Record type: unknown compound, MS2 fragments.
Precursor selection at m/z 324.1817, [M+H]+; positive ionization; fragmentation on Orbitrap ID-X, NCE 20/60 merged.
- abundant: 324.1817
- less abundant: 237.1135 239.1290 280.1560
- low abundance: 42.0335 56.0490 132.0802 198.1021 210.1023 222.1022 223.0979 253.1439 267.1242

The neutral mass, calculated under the [M+H]+ assumption, is 324.1817 - 1.0073 = 323.1744 Da.
At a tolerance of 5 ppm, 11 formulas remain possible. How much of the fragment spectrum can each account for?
C14H26FNO6 0.0 ppm, 70%
C18H21N5O -0.6 ppm, 100%
C10H25N7O3S +1.4 ppm, 92%
C15H30FNOS2 -2.7 ppm, 70%
C13H21F4N5 +3.5 ppm, 76%
Assigned: C18H21N5O; ppm error -0.6; rings + double bonds 11.
Assign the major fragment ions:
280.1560 C16H18N5+, loss of C2H4O
239.1290 C14H15N4+, loss of C4H7NO
237.1135 C14H13N4+, loss of morpholine (C4H9NO)
222.1022 C14H12N3+, loss of C4H10N2O
Portions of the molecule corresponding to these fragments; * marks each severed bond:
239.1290 *c1nnc(C)c2c(C)n(-c3ccc(C)cc3)nc12
237.1135 *c1nnc(C)c2c(C)n(-c3ccc(C)cc3)nc12
Structure: Cc1ccc(-n2nc3c(N4CCOCC4)nnc(C)c3c2C)cc1 (C18H21N5O).
